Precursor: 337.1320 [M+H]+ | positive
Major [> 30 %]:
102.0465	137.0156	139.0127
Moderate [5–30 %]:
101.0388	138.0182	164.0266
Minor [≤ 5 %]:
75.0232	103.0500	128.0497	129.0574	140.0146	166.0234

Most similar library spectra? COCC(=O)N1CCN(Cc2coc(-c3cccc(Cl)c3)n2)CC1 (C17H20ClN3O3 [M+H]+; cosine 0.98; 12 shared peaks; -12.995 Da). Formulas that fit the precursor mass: C17H21ClN2O3 (+1.9 ppm), C10H23F2N2O6P (-4.3 ppm), C13H22F5O2P (-9.0 ppm), C21H21O2P (-9.5 ppm); 66 CHNOPSFCl formulas within 10 ppm. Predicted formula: C17H21ClN2O3. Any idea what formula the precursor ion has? C17H22ClN2O3+. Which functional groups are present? alcohol; tertiary amine; benzene ring; aryl chloride. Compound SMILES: CN(Cc1coc(-c2cccc(Cl)c2)n1)C1(CO)CCOCC1. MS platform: Bruker timsTOF Pro 2. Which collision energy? 60 eV. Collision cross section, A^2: 181.5.
